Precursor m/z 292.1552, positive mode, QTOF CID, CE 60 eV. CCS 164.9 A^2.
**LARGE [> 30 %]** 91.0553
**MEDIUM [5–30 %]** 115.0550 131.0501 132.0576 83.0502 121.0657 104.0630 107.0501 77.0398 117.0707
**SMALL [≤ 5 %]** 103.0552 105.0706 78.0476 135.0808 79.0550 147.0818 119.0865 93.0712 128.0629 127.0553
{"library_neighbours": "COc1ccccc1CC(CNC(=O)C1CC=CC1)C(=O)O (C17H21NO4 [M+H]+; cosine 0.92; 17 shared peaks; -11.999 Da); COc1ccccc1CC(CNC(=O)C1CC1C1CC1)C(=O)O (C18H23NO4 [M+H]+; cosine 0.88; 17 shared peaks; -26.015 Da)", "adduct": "[M+H]+", "neutral_mass": "291.1471", "formula": "C16H21NO4", "groups": "carboxylic acid; amide; methoxy; benzene ring", "smiles": "c1(OC)ccccc1CC(CNC(=O)C1CC1C)C(=O)O"}
